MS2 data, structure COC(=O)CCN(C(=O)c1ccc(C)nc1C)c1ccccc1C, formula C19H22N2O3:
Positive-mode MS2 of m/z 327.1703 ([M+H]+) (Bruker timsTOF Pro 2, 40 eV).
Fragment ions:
77.0388	3	C6H5+
79.0545	5	C6H7+
106.0657	71	C7H8N+
108.0811	3	C7H10N+
134.0608	100	C8H8NO+
136.0762	9	C8H10NO+
196.1126	6
197.1095	4	C13H13N2+
211.1227	3	C14H15N2+
241.1338	8	C15H17N2O+
327.1696	7	C19H23N2O3+
